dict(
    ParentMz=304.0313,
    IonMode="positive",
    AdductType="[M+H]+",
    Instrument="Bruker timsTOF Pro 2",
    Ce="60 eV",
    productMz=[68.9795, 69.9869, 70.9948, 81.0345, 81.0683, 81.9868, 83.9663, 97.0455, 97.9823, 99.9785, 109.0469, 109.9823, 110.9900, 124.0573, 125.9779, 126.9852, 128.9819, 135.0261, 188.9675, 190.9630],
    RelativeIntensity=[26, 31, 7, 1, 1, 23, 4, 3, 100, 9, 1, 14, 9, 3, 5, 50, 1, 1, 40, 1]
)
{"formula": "C11H13NO5S2", "smiles": "CS(=O)(=O)c1ccc(C(=O)NCC2(C(=O)O)CC2)s1", "name": "1-{[(5-methanesulfonylthiophen-2-yl)formamido]methyl}cyclopropane-1-carboxylic acid"}
